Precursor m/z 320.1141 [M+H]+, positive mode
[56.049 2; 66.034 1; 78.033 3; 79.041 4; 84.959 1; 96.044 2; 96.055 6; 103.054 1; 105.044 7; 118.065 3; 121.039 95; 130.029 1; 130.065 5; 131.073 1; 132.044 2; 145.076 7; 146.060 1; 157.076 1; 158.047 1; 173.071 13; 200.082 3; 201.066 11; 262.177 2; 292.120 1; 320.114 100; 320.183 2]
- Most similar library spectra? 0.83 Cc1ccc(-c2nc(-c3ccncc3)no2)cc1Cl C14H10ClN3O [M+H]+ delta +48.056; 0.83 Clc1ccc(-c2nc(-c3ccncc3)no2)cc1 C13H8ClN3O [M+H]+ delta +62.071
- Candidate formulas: C13H18FNO7 (+0.3 ppm), C17H13N5O2 (-0.3 ppm), C7H19F2N7OS2 (+2.4 ppm), C10H19F2NO8 (-3.3 ppm), C12H13F4N5O (+3.8 ppm); 26 CHNOPSFCl formulas within 5 ppm
- Formula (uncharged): C17H13N5O2
- Structure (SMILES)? Cc1c[nH]c(=O)n1-c1ccc(-c2nc(-c3cccnc3)no2)cc1
- Instrument: Orbitrap ID-X
- Which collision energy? stepped or merged NCE 15/20/60
